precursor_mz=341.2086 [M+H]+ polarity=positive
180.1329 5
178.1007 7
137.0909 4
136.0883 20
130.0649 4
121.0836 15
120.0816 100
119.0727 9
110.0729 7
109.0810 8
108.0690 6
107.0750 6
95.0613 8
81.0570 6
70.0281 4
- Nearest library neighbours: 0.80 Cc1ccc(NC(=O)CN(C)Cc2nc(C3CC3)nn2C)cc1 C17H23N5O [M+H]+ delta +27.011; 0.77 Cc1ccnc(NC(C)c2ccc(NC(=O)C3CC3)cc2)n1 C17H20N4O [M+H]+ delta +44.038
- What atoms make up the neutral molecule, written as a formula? C18H24N6O
- SMILES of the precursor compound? Cc1nccc(N2CCN(C(=O)NCCc3ccncc3C)CC2)n1
- MS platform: Bruker timsTOF Pro 2
- Which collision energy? 60 eV
- CCS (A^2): 172.5
